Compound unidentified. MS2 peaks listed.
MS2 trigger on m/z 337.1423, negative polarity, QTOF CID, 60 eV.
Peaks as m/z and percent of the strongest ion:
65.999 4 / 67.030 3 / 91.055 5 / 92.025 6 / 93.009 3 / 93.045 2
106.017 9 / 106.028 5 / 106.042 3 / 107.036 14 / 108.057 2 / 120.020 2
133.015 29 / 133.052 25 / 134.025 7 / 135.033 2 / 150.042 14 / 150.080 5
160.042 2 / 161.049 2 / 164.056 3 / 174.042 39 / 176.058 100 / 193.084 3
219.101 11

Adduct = [M-H]-
Formula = C17H18N6O2
Smiles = O=C(Cc1ccccc1)N1CCN(c2nc(=O)c3cn[nH]c3[nH]2)CC1
